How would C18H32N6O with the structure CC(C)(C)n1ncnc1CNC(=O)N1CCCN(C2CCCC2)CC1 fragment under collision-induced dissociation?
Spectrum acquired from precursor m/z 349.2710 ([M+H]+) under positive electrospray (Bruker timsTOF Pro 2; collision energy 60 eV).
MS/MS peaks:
HIGH [above 30% of base peak] at m/z 82.040 101.108 125.046 169.170.
MID [5-30%] at m/z 73.076 84.081 99.056 141.139.
